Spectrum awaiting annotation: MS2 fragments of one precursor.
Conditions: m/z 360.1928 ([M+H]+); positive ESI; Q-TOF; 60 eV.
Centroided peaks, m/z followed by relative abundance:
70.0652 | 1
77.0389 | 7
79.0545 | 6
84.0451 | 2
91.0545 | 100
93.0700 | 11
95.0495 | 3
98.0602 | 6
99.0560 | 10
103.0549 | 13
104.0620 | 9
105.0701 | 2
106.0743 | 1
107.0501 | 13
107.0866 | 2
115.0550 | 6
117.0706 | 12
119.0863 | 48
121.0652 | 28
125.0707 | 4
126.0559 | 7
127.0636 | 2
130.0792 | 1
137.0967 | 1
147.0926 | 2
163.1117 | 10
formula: C19H25N3O4
smiles: Cc1cc(NC(=O)CN(C)C(=O)C(C)Oc2cccc(C(C)C)c2)no1
